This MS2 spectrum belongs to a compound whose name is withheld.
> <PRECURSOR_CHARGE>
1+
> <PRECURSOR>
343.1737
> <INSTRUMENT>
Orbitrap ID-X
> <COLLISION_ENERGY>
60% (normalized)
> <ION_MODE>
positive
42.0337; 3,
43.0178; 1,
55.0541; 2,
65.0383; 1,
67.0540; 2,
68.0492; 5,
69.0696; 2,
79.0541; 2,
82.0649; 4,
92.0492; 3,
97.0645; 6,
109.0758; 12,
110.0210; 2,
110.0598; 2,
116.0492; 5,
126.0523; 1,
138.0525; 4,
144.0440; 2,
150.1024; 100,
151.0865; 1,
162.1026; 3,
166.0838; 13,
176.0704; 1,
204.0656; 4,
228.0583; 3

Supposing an [M+H]+ ion, M works out to 343.1737 - 1.0073 = 342.1664 Da.
Only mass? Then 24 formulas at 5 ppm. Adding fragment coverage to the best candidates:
C14H18N10O -0.2 ppm, 96%
C16H21F3N4O -0.9 ppm, 96%
C11H19FN10O2 -3.6 ppm, 96%
C13H22N6O5 +3.7 ppm, 95%
Fragment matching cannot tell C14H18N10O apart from C16H21F3N4O; the correct formula is C16H21F3N4O (-0.9 ppm, RDBE 7).
Which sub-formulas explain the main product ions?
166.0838 C7H11F3N+, loss of C9H11N3O
150.1024 C8H12N3+, loss of C8H10F3NO
138.0525 C5H7F3N+, loss of C11H15N3O
116.0492 C8H6N+, loss of C8H16F3N3O
109.0758 C6H9N2+, loss of C10H13F3N2O
97.0645 C6H9O+, loss of C10H13F3N4
92.0492 C6H6N+, loss of C10H16F3N3O
82.0649 C5H8N+, loss of C11H14F3N3O
68.0492 C4H6N+, loss of C12H16F3N3O
Likely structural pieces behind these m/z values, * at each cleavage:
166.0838 *C1CCCN(CC(F)(F)F)C1
150.1024 *Nc1cc(C2CC2)nc(C)n1
82.0649 *C1CCCN(*)C1
Output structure Cc1nc(NC(=O)C2CCCN(CC(F)(F)F)C2)cc(C2CC2)n1, formula C16H21F3N4O.
